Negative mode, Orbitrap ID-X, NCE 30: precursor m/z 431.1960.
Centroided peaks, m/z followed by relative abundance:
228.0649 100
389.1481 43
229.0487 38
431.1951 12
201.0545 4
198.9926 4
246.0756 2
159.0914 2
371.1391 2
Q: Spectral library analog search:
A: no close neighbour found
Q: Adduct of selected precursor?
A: [M-H]-
Q: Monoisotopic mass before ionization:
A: 432.2049
Q: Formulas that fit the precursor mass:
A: C15H29F4N6O2P (+1.6 ppm), C13H31Cl2FN10O (-2.5 ppm), C18H38ClO7P (-2.5 ppm), C26H28N2O4 (-3.8 ppm), C20H34FN2O3PS (+4.9 ppm); 72 CHNOPSFCl formulas within 5 ppm
Q: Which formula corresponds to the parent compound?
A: C26H28N2O4
Q: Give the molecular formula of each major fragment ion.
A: 389.1481 C23H21N2O4-, 229.0487 C13H9O4-, 228.0649 C13H10NO3-
Q: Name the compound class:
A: Phenylpropanoids and polyketides / Coumarins and derivatives
Q: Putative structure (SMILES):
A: Cc1cc(=O)oc2cc(OC(C)C)c(CCC(=O)NCCc3c[nH]c4ccccc34)cc12
